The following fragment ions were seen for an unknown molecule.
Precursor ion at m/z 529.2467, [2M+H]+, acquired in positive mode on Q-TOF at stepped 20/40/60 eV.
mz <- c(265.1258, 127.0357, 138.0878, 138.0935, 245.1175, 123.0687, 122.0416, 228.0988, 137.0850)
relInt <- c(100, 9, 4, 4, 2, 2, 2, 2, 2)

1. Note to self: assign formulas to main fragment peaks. 265.1258 C13H15F2N4+; 127.0357 C7H5F2+
2. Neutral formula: C13H14F2N4
3. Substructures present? benzene ring, aryl fluoride
4. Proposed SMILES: Cn1c(NCc2ccc(F)c(F)c2)nnc1C1CC1
5. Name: 5-cyclopropyl-N-[(3,4-difluorophenyl)methyl]-4-methyl-4H-1,2,4-triazol-3-amine
